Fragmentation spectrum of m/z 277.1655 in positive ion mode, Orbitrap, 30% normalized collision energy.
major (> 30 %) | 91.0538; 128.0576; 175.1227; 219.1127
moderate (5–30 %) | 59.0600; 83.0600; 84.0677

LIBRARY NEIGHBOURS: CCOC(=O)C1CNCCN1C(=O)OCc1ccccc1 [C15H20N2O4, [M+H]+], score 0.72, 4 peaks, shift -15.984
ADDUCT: [M+NH4]+
FORMULA: C14H17N3O2
FRAGMENTS: 219.1127 C12H15N2O2+; 175.1227 C11H15N2+; 91.0538 C7H7+
SMILES: N#CCC1CNCCN1C(=O)OCc1ccccc1
